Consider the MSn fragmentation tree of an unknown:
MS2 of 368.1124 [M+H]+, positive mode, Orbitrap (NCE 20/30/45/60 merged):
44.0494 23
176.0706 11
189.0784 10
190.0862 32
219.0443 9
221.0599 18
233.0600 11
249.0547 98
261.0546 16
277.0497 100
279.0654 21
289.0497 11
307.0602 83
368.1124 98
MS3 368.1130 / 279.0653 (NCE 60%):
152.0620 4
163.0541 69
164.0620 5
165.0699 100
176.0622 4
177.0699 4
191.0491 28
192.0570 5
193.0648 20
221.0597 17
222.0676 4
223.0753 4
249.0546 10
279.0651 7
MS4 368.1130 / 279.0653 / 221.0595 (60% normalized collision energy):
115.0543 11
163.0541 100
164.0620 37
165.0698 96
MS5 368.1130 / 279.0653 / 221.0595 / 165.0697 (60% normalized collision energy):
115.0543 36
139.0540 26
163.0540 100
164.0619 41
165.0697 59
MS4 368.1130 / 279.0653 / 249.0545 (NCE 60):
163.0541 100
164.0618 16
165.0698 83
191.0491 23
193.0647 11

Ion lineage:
C20H18NO6+, minus C3H7NO2 gives C17H11O4+, minus C2H2O2 gives C15H9O2+, minus C2O2 gives C13H9+
C20H18NO6+, minus C3H7NO2 gives C17H11O4+, minus CH2O gives C16H9O3+
1. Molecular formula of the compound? C20H17NO6
2. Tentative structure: CN1CCc2cc3c(cc2C1C1OC(=O)c2c1ccc1c2OCO1)OCO3
3. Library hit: bicuculline
